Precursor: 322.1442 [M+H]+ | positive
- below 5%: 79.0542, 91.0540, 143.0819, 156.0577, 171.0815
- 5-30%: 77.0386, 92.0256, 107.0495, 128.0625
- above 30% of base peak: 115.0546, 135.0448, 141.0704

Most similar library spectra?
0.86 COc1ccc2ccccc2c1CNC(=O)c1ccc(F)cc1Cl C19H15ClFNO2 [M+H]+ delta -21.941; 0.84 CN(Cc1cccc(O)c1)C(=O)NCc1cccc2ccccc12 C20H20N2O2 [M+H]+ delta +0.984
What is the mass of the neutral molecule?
321.1365
Give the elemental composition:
C20H19NO3
Name:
4-methoxy-N-[(2-methoxynaphthalen-1-yl)methyl]benzamide
Which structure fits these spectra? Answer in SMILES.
c12ccccc1ccc(OC)c2CNC(=O)c1ccc(OC)cc1
MS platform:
Bruker timsTOF Pro 2
CE:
60 eV
CCS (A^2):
177.2
